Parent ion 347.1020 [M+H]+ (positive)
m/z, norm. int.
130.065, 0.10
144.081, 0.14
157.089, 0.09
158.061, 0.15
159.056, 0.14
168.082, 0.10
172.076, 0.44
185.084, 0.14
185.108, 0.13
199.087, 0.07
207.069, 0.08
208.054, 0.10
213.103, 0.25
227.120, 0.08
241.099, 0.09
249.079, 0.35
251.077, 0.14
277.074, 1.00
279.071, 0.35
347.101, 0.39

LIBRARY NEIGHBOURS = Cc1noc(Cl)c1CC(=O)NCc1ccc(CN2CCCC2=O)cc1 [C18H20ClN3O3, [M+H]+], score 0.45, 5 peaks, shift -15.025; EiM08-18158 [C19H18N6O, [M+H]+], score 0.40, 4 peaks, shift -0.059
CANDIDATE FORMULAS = C15H15ClN6O2 (+0.6 ppm), C16H10N8O2 (+5.9 ppm), C18H19FN2S2 (-7.6 ppm), C12H23FO6S2 (+7.8 ppm), C20H14F4O (-9.7 ppm); 102 CHNOPSFCl formulas within 10 ppm
FORMULA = C15H15ClN6O2
PRECURSOR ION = C15H16ClN6O2+
SMILES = Cc1noc(Cl)c1CCC(=O)Nc1cccc(Cc2nn[nH]n2)c1
INSTRUMENT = Bruker timsTOF Pro 2
COLLISION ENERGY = 20 eV
CCS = 170.8
